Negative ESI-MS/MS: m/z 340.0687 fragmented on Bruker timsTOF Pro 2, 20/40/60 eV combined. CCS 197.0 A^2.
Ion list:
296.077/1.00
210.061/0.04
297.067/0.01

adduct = [M-H]-
formula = C15H19NO4S2
fragments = 296.077 C14H18NO2S2-; 210.061 C10H12NO2S-
rdbe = 7
name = 5-{[(oxolan-2-yl)methyl](thiolan-3-yl)carbamoyl}thiophene-2-carboxylic acid
smiles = C1COC(CN(C(=O)c2ccc(C(=O)O)s2)C2CCSC2)C1
